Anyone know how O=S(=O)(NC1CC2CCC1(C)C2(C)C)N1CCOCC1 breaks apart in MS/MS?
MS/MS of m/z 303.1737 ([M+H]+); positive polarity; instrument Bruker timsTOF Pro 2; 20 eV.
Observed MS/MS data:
m/z|intensidade|atribuição
81.070|48|C6H9+
95.086|5|C7H11+
137.133|91|C10H17+
150.023|18|C4H8NO3S+
167.049|100|
303.174|58|C14H27N2O3S+
CCS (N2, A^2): 168.8
